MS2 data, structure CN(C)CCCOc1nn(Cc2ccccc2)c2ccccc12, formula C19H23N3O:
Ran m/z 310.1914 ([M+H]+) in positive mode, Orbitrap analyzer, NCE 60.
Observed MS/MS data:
low, <5%:
91.054 [C7H7+] / 174.079 [C10H10N2O+]
high, >30%:
58.065 [C3H8N+] / 86.096 [C5H12N+]
